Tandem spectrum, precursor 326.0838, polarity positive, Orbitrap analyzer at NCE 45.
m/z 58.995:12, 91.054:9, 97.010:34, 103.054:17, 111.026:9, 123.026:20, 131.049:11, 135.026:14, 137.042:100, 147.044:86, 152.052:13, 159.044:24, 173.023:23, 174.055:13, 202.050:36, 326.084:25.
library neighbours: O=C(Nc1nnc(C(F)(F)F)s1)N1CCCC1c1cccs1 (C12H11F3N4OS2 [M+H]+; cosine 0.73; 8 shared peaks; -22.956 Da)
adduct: [M+H]+
neutral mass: 325.0773
formula: C18H15NO3S
rdbe: 12
smiles: O=C(c1cc(=O)c2ccccc2o1)N1CCC(c2cccs2)C1
